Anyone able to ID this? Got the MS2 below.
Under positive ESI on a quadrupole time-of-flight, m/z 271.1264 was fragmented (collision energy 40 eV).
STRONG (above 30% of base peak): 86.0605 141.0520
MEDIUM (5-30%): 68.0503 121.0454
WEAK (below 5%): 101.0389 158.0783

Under [M+H]+, neutral M equals 271.1264 - 1.0073 = 270.1191 Da.
Elemental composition C13H16F2N2O2 (+4.2 ppm, RDBE 6), picked from 22 formulas within 10 ppm.
Product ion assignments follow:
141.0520 C8H7F2+, loss of C5H10N2O2
101.0389 C8H5+, loss of C5H12F2N2O2
86.0605 C4H8NO+, loss of C9H9F2NO
68.0503 C4H6N+, loss of C9H11F2NO2
Structural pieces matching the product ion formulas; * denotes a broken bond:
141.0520 *CCc1c(F)cccc1F
86.0605 *C1CC(O)CN1
68.0503 *C1CNC(*)C1
Taken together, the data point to O=C(NCCc1c(F)cccc1F)C1CC(O)CN1 (C13H16F2N2O2).
